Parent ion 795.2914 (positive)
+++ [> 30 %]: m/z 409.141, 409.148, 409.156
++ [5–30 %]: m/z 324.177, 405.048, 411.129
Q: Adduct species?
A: [2M+Na]+
Q: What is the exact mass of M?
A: 386.1525
Q: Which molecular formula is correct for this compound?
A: C18H22N6O2S
Q: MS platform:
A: Bruker timsTOF Pro 2
Q: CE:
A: 40 eV
